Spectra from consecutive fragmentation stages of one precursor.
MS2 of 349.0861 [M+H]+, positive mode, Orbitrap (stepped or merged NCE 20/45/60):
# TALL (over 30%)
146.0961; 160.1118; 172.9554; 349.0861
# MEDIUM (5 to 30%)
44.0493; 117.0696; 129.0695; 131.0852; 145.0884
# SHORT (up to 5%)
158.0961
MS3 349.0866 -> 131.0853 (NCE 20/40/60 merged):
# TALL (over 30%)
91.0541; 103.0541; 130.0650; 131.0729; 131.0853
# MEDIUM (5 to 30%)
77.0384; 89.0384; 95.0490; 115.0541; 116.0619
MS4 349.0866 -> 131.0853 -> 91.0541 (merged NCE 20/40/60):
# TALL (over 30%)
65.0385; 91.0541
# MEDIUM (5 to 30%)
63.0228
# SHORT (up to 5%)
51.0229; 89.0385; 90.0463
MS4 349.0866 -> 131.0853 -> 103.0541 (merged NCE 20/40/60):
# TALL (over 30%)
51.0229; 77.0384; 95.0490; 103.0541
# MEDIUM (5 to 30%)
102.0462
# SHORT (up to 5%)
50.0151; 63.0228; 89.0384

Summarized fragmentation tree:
C18H19Cl2N2O+ -(C8H8Cl2N2O)-> C10H11+ -(C3H4)-> C7H7+
C18H19Cl2N2O+ -(C8H8Cl2N2O)-> C10H11+ -(C2H4)-> C8H7+
{"formula": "C18H18Cl2N2O", "name": "BPR1M97", "smiles": "CN1CCc2ccccc2C1CNC(=O)c1ccc(Cl)c(Cl)c1"}
